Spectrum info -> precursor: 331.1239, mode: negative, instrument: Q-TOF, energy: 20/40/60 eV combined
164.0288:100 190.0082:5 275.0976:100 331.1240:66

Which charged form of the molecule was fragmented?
[M-H]-
What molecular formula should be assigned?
C16H20N4O2S
Interpreted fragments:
275.0976 C13H15N4OS-, 190.0082 C8H4N3OS-, 164.0288 C7H6N3S-
SMILES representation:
CCC(=O)N1CCCCC1C(=O)Nc1cc(-c2cccs2)n[nH]1
